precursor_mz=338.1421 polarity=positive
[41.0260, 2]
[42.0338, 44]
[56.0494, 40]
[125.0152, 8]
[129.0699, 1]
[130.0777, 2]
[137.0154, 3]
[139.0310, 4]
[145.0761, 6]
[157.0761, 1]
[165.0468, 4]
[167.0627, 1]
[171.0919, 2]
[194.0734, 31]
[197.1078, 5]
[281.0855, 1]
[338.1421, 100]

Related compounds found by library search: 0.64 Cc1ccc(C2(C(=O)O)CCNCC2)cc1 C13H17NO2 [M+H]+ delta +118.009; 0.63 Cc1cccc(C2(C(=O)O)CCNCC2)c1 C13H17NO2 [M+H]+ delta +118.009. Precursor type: [M+H]+. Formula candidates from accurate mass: C15H17F2N5O2 (-0.6 ppm), C20H20ClN3 (+0.7 ppm), C10H23N7O2S2 (-1.9 ppm), C12H24ClN5O2S (+2.7 ppm), C10H17F6N5O (+3.2 ppm); 25 CHNOPSFCl formulas within 5 ppm. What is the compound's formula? C20H20ClN3. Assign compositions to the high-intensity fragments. 197.1078 C13H13N2+, 194.0734 C11H13ClN+, 165.0468 C10H10Cl+, 145.0761 C9H9N2+, 139.0310 C8H8Cl+, 125.0152 C7H6Cl+, 56.0494 C3H6N+, 42.0338 C2H4N+. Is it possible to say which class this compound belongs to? Diphenylmethanes. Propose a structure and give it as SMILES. Clc1ccc(C2(c3ccc(-c4cn[nH]c4)cc3)CCNCC2)cc1. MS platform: Orbitrap ID-X. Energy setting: NCE 20/45/60 merged.
